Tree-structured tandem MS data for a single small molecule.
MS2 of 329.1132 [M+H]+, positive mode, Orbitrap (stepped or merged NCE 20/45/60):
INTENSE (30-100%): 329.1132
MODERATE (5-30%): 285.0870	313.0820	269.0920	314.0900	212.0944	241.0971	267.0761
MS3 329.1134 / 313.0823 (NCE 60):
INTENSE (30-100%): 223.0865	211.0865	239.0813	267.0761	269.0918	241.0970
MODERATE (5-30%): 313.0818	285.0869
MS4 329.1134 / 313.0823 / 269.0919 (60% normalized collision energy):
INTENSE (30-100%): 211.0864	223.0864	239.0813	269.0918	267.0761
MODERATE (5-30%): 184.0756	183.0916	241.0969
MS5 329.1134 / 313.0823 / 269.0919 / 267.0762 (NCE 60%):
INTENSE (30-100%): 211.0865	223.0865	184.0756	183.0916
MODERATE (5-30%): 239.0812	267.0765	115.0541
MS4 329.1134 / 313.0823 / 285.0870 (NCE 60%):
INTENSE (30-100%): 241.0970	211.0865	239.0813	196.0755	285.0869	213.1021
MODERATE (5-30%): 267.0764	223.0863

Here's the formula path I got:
C17H17N2O5+, minus CH4 gives C16H13N2O5+, minus CO2 gives C15H13N2O3+, minus H2 gives C15H11N2O3+
C17H17N2O5+, minus CH4 gives C16H13N2O5+, minus CO gives C15H13N2O4+
{"formula": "C17H16N2O5", "smiles": "COc1cc2nc(O)c3c(C)nc(C)c(C(=O)O)c3c2cc1OC", "name": "8,9-dimethoxy-2,4-dimethyl-5-oxo-5,6-dihydrobenzo[c][2,7]naphthyridine-1-carboxylic acid"}
